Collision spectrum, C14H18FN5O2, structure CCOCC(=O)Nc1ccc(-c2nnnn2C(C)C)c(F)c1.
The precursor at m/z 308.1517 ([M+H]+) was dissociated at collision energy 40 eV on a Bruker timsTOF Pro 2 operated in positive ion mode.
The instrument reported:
over 30% at m/z 137.052 149.052 192.069 223.088.
5 to 30% at m/z 136.044 138.036 151.045 152.058 164.062 180.069 210.068 266.105.
up to 5% at m/z 195.094.
CCS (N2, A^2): 175.2
